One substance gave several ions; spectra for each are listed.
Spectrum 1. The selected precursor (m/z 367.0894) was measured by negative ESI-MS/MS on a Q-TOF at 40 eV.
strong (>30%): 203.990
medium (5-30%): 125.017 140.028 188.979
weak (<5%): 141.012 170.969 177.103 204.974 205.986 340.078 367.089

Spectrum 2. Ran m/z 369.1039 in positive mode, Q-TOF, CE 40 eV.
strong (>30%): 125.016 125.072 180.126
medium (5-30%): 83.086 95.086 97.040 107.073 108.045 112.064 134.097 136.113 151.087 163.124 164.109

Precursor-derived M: 368.0967 from 367.0894 as [M-H]-, 368.0966 from 369.1039 as [M+H]+.
What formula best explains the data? C17H21ClN2O3S. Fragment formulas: from the [M+H]+ precursor, 180.126 C10H16N2O+; 163.124 C10H15N2+; 125.072 C6H9N2O+; 125.016 C7H6Cl+; 83.086 C6H11+. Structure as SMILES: Cc1ccc(Cl)cc1S(=O)(=O)Nc1onc(C2CCCCC2)c1C.
